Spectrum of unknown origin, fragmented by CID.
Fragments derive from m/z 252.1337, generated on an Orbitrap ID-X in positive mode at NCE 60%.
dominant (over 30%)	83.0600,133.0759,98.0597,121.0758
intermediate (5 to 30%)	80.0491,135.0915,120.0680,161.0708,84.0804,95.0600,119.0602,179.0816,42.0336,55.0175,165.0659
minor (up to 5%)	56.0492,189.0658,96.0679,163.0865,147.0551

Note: [M+H]+ assumed; M = 252.1337 - 1.0073 = 251.1264 Da.
Filtering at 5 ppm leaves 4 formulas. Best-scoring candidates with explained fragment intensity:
C7H18ClN7O +1.1 ppm, 53%
C10H19F2N3S -1.4 ppm, 42%
C12H17N3O3 -2.3 ppm, 99%
The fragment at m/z 133.0759 argues against C7H18ClN7O, since only C12H17N3O3 gives a fit, namely C8H9N2+.
Most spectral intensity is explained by C12H17N3O3; it sits at -2.3 ppm with RDBE 6.
Assign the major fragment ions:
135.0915 C8H11N2+, loss of C4H7NO3
133.0759 C8H9N2+, loss of C4H9NO3
121.0758 C7H9N2+, loss of C5H9NO3
120.0680 C7H8N2+, loss of C5H10NO3
98.0597 C5H8NO+, loss of C7H10N2O2
83.0600 C4H7N2+, loss of C8H11NO3
80.0491 C5H6N+, loss of C7H12N2O3
Possible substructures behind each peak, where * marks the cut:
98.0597 *CCC(=O)N(*)CC
83.0600 *c1nccn1C
What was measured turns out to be CCN1C(=O)CCC(C(=O)O)C1c1nccn1C, i.e. C12H17N3O3.
